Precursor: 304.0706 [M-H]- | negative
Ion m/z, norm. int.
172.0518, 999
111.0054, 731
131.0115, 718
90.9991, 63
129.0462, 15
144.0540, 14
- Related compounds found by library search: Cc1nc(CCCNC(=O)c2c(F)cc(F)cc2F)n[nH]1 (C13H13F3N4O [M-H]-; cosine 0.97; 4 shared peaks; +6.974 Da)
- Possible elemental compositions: C15H10F3N3O (+0.9 ppm), C11H22Cl2FNOS (-1.5 ppm), C12H20ClN3S2 (-2.8 ppm), C11H17FN3O2PS (+5.1 ppm), C12H19NO4S2 (+7.6 ppm); 54 CHNOPSFCl formulas within 10 ppm
- Molecular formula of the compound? C15H10F3N3O
- SMILES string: Cc1cc(NC(=O)c2c(F)ccc(F)c2F)cc2[nH]ncc12
- MS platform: Bruker timsTOF Pro 2
- Collision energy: 20/40/60 eV combined
- Collision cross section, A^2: 169.0
